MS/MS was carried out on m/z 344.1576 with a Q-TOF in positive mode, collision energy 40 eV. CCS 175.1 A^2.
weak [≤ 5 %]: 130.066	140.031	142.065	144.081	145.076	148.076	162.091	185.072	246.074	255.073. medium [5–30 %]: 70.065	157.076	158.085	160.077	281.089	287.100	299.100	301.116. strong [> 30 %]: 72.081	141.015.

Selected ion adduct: [M+H]+
Exact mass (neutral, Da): 343.1496
Precursor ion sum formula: C19H20F2N3O+
Peak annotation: 301.116 C17H15F2N2O+; 299.100 C17H13F2N2O+; 287.100 C16H13F2N2O+; 141.015 C7H3F2O+; 72.081 C4H10N+
Determine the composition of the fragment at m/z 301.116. C17H15F2N2O+
Loss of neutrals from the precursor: C2H7N (dimethylamine or ethylamine) to 299.100
Which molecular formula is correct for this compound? C19H19F2N3O
Unsaturation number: 11
Functional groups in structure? amide, tertiary amine, benzene ring, indole, aryl fluoride
Resolved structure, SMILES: CN(C)CCn1ccc2ccc(NC(=O)c3c(F)cccc3F)cc21
